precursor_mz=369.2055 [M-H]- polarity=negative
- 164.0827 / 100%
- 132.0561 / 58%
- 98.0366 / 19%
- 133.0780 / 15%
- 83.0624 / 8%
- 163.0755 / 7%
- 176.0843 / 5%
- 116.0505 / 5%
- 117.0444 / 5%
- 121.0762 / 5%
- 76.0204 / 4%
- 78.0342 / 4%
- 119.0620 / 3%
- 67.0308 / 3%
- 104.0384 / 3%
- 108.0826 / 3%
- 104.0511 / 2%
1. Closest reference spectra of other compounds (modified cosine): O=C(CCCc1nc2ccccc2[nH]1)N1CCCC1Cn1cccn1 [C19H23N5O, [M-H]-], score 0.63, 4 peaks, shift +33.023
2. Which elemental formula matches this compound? C19H26N6O2
3. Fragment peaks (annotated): 164.0827 C8H10N3O-; 132.0561 C7H6N3-; 98.0366 C3H4N3O-
4. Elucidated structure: CNc1ncccc1C(=O)N1CCC(C2CC2)C1c1n[nH]c(=O)n1C(C)C
5. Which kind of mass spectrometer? Bruker timsTOF Pro 2
6. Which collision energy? 60 eV
7. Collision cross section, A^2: 193.0
